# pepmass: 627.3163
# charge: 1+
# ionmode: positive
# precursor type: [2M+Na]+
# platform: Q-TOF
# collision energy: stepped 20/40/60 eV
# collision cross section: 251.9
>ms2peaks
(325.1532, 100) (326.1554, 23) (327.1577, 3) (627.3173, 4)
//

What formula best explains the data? C17H22N2O3
